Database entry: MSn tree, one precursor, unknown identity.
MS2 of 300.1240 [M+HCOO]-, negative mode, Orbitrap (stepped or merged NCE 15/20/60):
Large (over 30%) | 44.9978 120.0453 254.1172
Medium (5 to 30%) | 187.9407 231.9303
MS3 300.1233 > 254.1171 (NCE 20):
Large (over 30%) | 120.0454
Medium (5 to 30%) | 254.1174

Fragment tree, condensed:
C17H18NO4- -(CH2O2)-> C16H16NO2-
Formula: C16H17NO2
Smiles: O=C(NC(CO)Cc1ccccc1)c1ccccc1
Name: N-benzoylphenylalaninol
